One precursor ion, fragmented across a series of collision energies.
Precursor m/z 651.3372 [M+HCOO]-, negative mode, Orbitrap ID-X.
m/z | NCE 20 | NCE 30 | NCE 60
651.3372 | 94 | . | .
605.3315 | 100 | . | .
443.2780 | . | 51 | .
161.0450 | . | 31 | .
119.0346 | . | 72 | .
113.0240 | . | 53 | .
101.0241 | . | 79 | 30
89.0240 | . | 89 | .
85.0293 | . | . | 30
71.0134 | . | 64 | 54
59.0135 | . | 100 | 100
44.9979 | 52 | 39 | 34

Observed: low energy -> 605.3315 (C33H49O10-) base peak; high energy -> 59.0135 (C2H3O2-) base peak.
FRAGMENTS	605.3315 C33H49O10-; 443.2780 C27H39O5-; 161.0450 C6H9O5-; 119.0346 C4H7O4-; 113.0240 C5H5O3-; 101.0241 C4H5O3-; 89.0240 C3H5O3-; 85.0293 C4H5O2-
FORMULA	C33H50O10
SMILES	OC1CC2=CCC3C4CC5OC(CCC(=C)COC6OC(CO)C(O)C(O)C6O)=C(C)C5C4(C)CC(O)C3C2(C)C(O)C1
NAME	(1beta,3beta,9xi,11alpha,14xi)-1,3,11-Trihydroxyfurosta-5,20(22),25-trien-27-yl beta-D-glucopyranoside
MAIN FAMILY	Ranunculaceae
